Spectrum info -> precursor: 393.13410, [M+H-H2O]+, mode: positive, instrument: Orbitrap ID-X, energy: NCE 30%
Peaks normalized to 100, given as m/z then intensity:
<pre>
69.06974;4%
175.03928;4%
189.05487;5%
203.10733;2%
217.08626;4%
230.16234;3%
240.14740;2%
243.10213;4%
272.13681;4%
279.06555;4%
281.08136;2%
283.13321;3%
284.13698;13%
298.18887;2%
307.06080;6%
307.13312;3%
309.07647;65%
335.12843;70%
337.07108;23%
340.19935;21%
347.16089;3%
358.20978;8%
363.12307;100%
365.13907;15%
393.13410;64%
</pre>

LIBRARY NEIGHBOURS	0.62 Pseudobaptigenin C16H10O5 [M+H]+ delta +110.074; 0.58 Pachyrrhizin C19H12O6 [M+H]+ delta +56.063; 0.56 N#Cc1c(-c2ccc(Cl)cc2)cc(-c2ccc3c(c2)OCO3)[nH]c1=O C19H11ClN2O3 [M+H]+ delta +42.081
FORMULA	C23H22O7
FRAGMENTS	365.13907 C22H21O5+, 363.12307 C22H19O5+, 337.07108 C19H13O6+, 335.12843 C21H19O4+, 309.07647 C18H13O5+, 307.06080 C18H11O5+, 243.10213 C15H15O3+, 189.05487 C11H9O3+
NEUTRAL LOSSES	CO (carbon monoxide) to 365.13907, CH2O (formaldehyde) to 363.12307, C4H8 (butene) to 337.07108
DIAGNOSTIC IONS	69.06974 = prenyl cation
RDBE	13
CLASS	Rotenoids
NP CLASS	Shikimates and Phenylpropanoids; Isoflavonoids; Rotenoids
SMILES	O1CC2Oc3c(ccc(OC)c3CC=C(C)C)C(=O)C2(O)c2cc3c(cc21)OCO3
NAME	Usararotenoid C
REPORTED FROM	Millettia usaramensis
